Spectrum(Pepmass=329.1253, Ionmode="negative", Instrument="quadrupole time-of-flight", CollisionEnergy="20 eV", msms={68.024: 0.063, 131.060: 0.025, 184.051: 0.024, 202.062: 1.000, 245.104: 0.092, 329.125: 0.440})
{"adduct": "[M-H]-", "formula": "C16H18N4O4", "smiles": "c1(C(=O)N2CCOC(CC(=O)O)C2)ccccc1Cn1cncn1"}
